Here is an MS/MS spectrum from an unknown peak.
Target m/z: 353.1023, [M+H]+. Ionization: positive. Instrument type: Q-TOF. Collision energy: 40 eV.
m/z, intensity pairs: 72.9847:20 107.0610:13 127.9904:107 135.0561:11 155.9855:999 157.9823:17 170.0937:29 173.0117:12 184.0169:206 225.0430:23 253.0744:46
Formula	C15H17ClN4O4
Groups	amide; pyridine; pyrazole; aryl chloride
Smiles	CCOc1ncc(C(=O)NC2COCC2Oc2cn[nH]c2)cc1Cl
